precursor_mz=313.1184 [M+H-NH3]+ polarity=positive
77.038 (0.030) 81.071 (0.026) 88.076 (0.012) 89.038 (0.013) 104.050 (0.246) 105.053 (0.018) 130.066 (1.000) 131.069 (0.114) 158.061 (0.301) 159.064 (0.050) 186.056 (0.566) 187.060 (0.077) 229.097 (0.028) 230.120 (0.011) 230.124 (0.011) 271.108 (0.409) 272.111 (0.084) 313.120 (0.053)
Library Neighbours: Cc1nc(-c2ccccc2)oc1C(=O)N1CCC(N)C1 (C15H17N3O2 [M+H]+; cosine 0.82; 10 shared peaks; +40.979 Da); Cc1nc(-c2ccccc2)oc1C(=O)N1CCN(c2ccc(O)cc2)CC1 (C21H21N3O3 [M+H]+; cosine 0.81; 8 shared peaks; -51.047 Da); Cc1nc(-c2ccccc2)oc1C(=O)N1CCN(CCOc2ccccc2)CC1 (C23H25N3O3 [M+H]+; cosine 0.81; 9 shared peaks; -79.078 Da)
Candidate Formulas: C17H19N3O4 (+0.4 ppm), C11H25Cl2N5O2 (-2.6 ppm), C20H18F3N (-4.4 ppm), C11H28N3O2PS2 (+4.9 ppm), C13H15N9O2 (+8.5 ppm); 49 CHNOPSFCl formulas within 10 ppm
Formula: C17H19N3O4
Smiles: Cc1nc(-c2ccccc2)oc1C(=O)N1CCOCC1CC(N)=O
Instrument: Bruker timsTOF Pro 2
Collision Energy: 20/40/60 eV combined
Ccs: 170.7
